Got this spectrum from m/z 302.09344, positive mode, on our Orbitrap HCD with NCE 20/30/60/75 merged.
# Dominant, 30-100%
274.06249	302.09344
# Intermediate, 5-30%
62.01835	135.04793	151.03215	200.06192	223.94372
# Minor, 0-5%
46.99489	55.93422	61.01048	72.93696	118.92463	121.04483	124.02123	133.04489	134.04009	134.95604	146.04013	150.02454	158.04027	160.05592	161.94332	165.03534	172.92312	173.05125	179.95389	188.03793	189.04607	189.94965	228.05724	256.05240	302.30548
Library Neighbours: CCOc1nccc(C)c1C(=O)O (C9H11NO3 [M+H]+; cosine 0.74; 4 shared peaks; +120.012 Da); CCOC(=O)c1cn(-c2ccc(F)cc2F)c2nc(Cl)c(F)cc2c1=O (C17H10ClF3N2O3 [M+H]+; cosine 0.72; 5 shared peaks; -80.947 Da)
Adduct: [M+H]+
Formula: C15H12FN3O3
Smiles: CCOC(=O)c1cn2cc(-c3ccc(F)cc3)[nH]c(=O)c2n1
